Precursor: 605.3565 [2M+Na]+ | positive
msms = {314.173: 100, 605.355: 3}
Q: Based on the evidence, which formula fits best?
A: C17H25NO3
Q: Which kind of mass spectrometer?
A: Bruker timsTOF Pro 2
Q: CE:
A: 20 eV
Q: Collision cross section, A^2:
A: 236.7
